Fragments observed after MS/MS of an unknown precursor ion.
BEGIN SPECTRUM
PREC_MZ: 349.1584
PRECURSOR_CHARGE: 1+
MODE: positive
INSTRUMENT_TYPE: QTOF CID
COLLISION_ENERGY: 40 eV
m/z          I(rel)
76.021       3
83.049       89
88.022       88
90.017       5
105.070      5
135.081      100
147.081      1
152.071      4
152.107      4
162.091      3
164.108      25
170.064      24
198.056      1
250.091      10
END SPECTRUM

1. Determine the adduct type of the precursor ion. [M+H]+
2. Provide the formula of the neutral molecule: C18H24N2O3S
3. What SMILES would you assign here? C(=O)(NCCc1ccc(OC)cc1)C1CSCN1C(=O)C1CCC1
